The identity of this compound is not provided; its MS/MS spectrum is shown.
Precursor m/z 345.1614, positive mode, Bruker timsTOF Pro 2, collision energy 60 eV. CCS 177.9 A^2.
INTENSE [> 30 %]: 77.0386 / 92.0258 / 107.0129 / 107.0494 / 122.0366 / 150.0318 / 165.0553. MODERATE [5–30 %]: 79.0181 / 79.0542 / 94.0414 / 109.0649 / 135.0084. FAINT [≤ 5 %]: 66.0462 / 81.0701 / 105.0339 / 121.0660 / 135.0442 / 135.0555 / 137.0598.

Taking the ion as [M+H]+, the neutral mass is 345.1614 - 1.0073 = 344.1541 Da.
Filtering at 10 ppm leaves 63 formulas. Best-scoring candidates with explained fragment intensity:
C20H25O3P 0.0 ppm, 100%
C19H21FN2O3 +1.5 ppm, 100%
C16H22F2N2O4 -1.9 ppm, 100%
C11H20N8O5 -4.5 ppm, 100%
C19H21FN2O3 and C20H25O3P tie on the fragments. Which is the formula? C19H21FN2O3 (+1.5 ppm, RDBE 10).
Fragments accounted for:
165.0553 C9H9O3+, loss of C10H13FN2
122.0366 C7H6O2+, loss of C12H16FN2O
109.0649 C7H9O+, loss of C12H13FN2O2
107.0494 C7H7O+, loss of C12H15FN2O2
94.0414 C6H6O+, loss of C13H16FN2O2
92.0258 C6H4O+, loss of C13H18FN2O2
79.0542 C6H7+, loss of C13H15FN2O3
77.0386 C6H5+, loss of C13H17FN2O3; phenyl
Likely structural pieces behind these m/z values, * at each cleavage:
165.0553 *C(=O)c1cc(OC)ccc1OC
Taken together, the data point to COc1ccc(OC)c(C(=O)Nc2c(F)cccc2N2CCCC2)c1 (C19H21FN2O3).
